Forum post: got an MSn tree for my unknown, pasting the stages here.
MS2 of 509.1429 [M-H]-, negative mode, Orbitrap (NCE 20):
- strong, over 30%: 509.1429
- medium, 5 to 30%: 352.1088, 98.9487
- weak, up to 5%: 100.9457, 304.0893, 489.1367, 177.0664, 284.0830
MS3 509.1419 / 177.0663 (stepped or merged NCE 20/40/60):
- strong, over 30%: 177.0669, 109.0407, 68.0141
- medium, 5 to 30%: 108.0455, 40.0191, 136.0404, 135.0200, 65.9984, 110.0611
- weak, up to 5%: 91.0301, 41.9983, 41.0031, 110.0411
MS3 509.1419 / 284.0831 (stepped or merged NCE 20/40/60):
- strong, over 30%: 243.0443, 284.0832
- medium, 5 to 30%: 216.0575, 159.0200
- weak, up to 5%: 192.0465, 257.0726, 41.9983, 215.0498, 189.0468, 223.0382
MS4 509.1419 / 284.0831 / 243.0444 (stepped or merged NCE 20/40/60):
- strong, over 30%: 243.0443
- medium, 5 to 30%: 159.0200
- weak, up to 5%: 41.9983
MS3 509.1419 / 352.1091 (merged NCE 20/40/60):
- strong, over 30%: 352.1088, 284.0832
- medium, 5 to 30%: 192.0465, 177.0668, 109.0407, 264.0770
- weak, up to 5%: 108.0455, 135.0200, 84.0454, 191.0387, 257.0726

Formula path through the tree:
C26H20F3N4O4-, minus C17H11F3N2O2 gives C9H9N2O2-
{"formula": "C26H21F3N4O4", "smiles": "O=C(Nc1cc(Oc2cc(F)c(NC(=O)C3(C(=O)Nc4ccc(F)cc4)CC3)cc2F)ccn1)C1CC1", "name": "Altiratinib"}
